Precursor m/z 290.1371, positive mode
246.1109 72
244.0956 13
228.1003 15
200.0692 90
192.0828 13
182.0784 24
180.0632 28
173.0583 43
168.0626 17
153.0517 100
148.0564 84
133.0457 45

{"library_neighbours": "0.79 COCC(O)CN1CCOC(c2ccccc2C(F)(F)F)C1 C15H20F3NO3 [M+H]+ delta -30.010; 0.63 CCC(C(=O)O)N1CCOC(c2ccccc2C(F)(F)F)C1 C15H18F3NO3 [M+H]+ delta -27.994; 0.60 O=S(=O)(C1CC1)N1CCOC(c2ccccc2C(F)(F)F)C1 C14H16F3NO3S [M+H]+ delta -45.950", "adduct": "[M+H]+", "formula": "C14H18F3NO2", "fragments": "246.1109 C12H15F3NO+, 244.0956 C12H13F3NO+, 228.1003 C12H13F3N+, 200.0692 C10H9F3N+, 173.0583 C9H8F3+", "rdbe": "5", "groups": "alcohol, tertiary amine, benzene ring, morpholine, trifluoromethyl", "smiles": "OCCCN1CCOC(c2ccccc2C(F)(F)F)C1", "instrument": "Bruker timsTOF Pro 2", "collision_energy": "40 eV", "ccs": "158.6"}
